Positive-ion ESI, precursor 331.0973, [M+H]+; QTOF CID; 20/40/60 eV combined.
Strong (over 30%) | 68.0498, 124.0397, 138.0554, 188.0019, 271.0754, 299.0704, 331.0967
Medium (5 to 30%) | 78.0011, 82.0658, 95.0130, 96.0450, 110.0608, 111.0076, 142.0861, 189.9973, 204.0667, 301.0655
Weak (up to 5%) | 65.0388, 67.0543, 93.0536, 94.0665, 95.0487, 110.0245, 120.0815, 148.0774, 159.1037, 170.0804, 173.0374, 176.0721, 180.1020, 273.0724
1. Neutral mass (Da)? 330.0886
2. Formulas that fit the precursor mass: C9H14F4N6OS (+4.3 ppm), C13H18N2O6S (+4.4 ppm), C16H15ClN4O2 (+5.1 ppm), C8H14ClF3N8O (-9.4 ppm); 82 CHNOPSFCl formulas within 10 ppm
3. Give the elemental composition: C13H18N2O6S
4. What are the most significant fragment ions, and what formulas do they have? 299.0704 C12H15N2O5S+, 271.0754 C11H15N2O4S+, 188.0019 C6H6NO4S+, 138.0554 C7H8NO2+, 124.0397 C6H6NO2+, 96.0450 C5H6NO+, 78.0011 CH4NOS+, 68.0498 C4H6N+
5. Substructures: ester, amide, methoxy, sulfonamide, pyrrolidine, furan
6. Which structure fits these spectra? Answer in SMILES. C1C(C(=O)OC)C(C)CN1C(=O)c1ccc(S(=O)(=O)NC)o1
